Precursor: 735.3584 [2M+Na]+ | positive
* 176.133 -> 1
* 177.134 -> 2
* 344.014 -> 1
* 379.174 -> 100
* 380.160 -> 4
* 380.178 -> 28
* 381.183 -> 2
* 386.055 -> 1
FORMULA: C19H24N4O3
SMILES: CC(CC(=O)NC1CC(NC(=O)c2cc(O)n(C)n2)C1)c1ccccc1
INSTRUMENT: Bruker timsTOF Pro 2
COLLISION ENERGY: 60 eV
CCS: 273.0
